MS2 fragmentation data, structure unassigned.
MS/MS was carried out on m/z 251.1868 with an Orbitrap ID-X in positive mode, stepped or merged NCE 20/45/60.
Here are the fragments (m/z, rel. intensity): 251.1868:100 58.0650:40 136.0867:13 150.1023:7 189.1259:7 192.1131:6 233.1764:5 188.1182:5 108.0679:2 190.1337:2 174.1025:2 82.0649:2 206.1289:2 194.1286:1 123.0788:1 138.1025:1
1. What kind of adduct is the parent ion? [M+H]+
2. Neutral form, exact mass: 250.1794
3. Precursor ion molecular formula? C13H23N4O+
4. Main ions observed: 233.1764 C13H21N4+; 192.1131 C10H14N3O+; 189.1259 C11H15N3+; 188.1182 C11H14N3+; 150.1023 C8H12N3+; 136.0867 C7H10N3+; 58.0650 C3H8N+
5. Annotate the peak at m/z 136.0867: C7H10N3+
6. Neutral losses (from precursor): H2O (water) to 233.1764
7. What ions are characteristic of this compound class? 58.0650 = dimethyliminium
8. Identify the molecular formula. C13H22N4O
9. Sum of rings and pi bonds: 5
10. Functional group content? alcohol; tertiary amine; aniline nitrogen; pyrrolidine; pyrimidine
11. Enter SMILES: CCc1cc(N2CCC(O)(CN(C)C)C2)ncn1
